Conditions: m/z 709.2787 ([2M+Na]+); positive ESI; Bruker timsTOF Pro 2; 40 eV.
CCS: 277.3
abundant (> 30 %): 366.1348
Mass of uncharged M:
343.1445
Elemental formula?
C17H18FN5O2
